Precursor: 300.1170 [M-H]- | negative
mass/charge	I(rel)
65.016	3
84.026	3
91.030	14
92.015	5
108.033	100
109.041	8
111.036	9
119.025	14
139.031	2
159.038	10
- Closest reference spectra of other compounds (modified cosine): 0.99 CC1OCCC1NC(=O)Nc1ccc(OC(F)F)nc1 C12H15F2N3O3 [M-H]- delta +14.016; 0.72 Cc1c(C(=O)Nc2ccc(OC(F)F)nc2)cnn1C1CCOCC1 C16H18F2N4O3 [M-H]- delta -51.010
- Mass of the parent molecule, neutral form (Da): 301.1238
- Candidate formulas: C13H17F2N3O3 (+1.6 ppm), C13H20FN3O2S (-5.8 ppm), C13H17F6N (-7.4 ppm), C15H24ClNOS (-8.1 ppm); 31 CHNOPSFCl formulas within 10 ppm
- Formula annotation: C13H17F2N3O3
- What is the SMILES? CCC1OCCC1NC(=O)Nc1ccc(OC(F)F)nc1
- Assigned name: rac-1-[6-(difluoromethoxy)pyridin-3-yl]-3-[(2R,3S)-2-ethyloxolan-3-yl]urea
- Instrument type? Bruker timsTOF Pro 2
- Energy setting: 60 eV
- Collision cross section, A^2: 171.5
